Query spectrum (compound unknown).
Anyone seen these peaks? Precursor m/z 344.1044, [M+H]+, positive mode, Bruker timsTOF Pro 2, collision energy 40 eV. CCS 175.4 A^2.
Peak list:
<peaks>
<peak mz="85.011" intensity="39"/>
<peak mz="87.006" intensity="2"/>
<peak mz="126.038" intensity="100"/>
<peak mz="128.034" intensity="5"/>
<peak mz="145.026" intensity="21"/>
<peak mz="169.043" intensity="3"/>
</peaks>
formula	C15H16F3N3OS
smiles	Cc1nc(CNC(=O)N(C)Cc2cc(F)c(F)c(F)c2)c(C)s1
